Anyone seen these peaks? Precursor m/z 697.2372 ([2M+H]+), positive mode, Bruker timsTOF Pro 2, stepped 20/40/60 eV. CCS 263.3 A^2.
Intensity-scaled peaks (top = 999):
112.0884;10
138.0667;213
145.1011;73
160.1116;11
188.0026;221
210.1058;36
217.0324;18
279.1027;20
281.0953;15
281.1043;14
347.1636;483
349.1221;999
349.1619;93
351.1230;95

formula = C17H20N2O4S
groups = amide, sulfonamide, benzene ring, pyrrolidine, furan
smiles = CNS(=O)(=O)c1cc(C(=O)N2CCC(c3ccccc3C)C2)co1
name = N-methyl-4-[3-(2-methylphenyl)pyrrolidine-1-carbonyl]furan-2-sulfonamide
